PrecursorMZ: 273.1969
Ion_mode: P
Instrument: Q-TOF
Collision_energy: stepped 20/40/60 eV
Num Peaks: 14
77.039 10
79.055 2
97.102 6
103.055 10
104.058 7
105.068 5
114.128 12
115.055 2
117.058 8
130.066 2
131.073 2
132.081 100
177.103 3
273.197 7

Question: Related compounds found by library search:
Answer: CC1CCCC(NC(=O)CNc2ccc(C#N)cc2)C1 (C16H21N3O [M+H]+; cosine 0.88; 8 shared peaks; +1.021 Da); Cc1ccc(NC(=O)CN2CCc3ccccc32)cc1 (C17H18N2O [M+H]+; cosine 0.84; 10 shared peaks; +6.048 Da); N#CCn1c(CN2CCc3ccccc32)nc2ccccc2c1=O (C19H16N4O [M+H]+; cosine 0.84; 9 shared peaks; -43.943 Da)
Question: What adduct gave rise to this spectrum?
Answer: [M+H-CH3OH]+
Question: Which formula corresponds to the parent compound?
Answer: C18H28N2O2
Question: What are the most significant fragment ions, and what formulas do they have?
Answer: 132.081 C9H10N+; 114.128 C7H16N+; 77.039 C6H5+
Question: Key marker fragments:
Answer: 77.039 = phenyl
Question: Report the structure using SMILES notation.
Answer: c1ccc(C(C)OC)cc1NCC(=O)NC1CCCCC1C
